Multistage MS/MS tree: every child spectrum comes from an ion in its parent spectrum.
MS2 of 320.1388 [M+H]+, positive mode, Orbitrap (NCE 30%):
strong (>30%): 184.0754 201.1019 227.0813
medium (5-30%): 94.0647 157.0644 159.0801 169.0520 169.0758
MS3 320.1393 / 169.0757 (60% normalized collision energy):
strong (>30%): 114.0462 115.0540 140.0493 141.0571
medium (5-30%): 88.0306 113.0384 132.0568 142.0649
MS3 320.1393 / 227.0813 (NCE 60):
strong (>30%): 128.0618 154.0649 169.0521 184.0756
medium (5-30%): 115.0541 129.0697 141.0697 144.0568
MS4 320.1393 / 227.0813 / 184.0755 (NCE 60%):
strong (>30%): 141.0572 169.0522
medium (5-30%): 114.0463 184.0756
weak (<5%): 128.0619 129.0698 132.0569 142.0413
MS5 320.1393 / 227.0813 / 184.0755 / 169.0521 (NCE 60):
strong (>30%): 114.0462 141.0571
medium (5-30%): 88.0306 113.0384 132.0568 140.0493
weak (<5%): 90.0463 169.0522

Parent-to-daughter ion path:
C19H18N3O2+, minus C8H9NO2 gives C11H9N2+
C19H18N3O2+, minus C6H7N gives C13H11N2O2+, minus CHNO gives C12H10NO+, minus CH3 gives C11H7NO+
Which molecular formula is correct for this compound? C19H17N3O2. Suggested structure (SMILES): COc1ccc2ccccc2c1C=NNC(=O)Nc1ccccc1.
